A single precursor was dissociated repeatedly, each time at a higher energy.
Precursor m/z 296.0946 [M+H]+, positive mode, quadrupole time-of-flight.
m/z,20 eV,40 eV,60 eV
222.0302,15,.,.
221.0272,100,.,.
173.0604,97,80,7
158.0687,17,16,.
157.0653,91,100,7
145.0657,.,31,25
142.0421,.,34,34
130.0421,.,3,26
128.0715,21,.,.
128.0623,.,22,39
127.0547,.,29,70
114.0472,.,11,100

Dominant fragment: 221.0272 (C11H9O3S+) at low energy, 114.0472 (C9H6+) at high energy.
What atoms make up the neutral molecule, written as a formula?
C14H17NO4S
Structure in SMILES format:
COc1ccc(S(=O)(=O)NC(C)CO)c2ccccc12
